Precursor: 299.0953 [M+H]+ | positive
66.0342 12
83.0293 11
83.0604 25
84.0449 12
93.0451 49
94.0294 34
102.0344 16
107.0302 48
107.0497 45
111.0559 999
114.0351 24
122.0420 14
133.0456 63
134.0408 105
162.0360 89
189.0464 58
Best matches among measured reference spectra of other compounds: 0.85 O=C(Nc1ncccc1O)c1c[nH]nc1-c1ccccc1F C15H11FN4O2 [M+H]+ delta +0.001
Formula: C15H11FN4O2
Functional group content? amide, benzene ring, pyridine, pyrazole, aryl fluoride
SMILES: C(=O)(Nc1ccncc1O)c1c[nH]nc1-c1ccccc1F
MS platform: Bruker timsTOF Pro 2
Energy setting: 60 eV
CCS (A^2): 165.8
